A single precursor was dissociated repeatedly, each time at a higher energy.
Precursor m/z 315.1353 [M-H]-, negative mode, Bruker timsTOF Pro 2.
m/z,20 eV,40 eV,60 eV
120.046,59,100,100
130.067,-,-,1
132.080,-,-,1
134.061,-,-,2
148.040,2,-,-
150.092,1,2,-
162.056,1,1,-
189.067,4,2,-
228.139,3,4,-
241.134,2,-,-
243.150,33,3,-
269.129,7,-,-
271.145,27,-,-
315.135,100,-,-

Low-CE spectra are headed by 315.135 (C17H19N2O4-); high-CE spectra are headed by 120.046 (C7H6NO-).
Peak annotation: 271.145 C16H19N2O2-; 243.150 C15H19N2O-; 120.046 C7H6NO-
Formula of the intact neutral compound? C17H20N2O4
Annotation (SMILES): NC(=O)c1ccc(C(=O)N2C(C(=O)O)CC3CCCCC32)cc1
